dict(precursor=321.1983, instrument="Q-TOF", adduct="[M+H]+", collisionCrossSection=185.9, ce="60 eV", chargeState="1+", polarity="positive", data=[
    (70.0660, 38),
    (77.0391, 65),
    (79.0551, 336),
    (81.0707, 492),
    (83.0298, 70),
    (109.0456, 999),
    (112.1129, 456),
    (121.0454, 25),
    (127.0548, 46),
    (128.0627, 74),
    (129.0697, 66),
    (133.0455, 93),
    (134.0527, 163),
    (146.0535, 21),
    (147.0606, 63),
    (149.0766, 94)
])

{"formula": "C18H25FN2O2", "smiles": "CN(CC1(O)CCCC1)C(=O)NC1CC(c2ccc(F)cc2)C1", "name": "1-[(1-hydroxycyclopentyl)methyl]-1-methyl-3-[(1r,3r)-3-(4-fluorophenyl)cyclobutyl]urea"}
